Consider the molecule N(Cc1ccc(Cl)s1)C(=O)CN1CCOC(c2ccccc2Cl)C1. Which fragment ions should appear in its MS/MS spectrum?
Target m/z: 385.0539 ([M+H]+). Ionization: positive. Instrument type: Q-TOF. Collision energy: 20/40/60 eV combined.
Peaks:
(87.000,23)
(130.066,48) [C9H8N+]
(130.972,1000) [C5H4ClS+]
(144.081,32) [C10H10N+]
(174.092,39) [C11H12NO+]
(180.058,36) [C10H11ClN+]
(210.068,175) [C11H13ClNO+]
(231.036,58) [C9H12ClN2OS+]
(385.055,240) [C17H19Cl2N2O2S+]
CCS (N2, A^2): 192.3
